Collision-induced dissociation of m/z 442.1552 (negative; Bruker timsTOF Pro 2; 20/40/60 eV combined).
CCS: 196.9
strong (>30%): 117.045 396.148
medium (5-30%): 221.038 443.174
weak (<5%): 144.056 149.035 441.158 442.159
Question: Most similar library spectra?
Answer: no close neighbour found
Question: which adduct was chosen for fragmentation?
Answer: [M+HCOO]-
Question: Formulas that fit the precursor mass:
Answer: C20H23N5O2S (-0.6 ppm), C17H21F2N5O4 (+2.1 ppm), C12H19F4N9O2 (-7.0 ppm), C11H26F3N5O5S (-9.3 ppm), C15H23N7O4S (+9.5 ppm); 108 CHNOPSFCl formulas within 10 ppm
Question: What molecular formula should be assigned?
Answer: C20H23N5O2S
Question: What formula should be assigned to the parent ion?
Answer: C21H24N5O4S-
Question: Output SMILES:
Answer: CCS(=O)(=O)N1CCc2c(cccc2NCc2ncnn2-c2ccccc2)C1
Question: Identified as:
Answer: 2-(ethanesulfonyl)-N-[(1-phenyl-1H-1,2,4-triazol-5-yl)methyl]-1,2,3,4-tetrahydroisoquinolin-5-amine
